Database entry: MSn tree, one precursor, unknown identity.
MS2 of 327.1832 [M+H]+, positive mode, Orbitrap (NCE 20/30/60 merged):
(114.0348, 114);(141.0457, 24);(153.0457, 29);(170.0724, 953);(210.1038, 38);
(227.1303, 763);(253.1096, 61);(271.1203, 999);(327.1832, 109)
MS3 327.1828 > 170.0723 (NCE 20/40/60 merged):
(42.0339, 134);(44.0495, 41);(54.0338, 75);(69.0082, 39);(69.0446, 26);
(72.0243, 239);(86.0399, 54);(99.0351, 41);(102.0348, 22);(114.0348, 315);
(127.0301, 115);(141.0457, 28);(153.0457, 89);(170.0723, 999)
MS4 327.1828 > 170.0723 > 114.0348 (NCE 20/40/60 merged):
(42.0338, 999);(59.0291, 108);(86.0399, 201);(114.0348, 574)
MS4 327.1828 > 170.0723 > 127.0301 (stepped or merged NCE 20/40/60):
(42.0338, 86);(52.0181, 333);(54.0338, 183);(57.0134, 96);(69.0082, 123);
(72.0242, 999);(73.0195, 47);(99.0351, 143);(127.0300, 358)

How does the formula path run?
C15H24FN4O3+ -(C8H15NO2)-> C7H9FN3O+ -(C2H4N2)-> C5H5FNO+
C15H24FN4O3+ -(C8H15NO2)-> C7H9FN3O+ -(C2H5N)-> C5H4FN2O+
Formula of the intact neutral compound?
C15H23FN4O3
Resolved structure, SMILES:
Cc1nc(N(C)CC2CN(C(=O)OC(C)(C)C)C2)[nH]c(=O)c1F
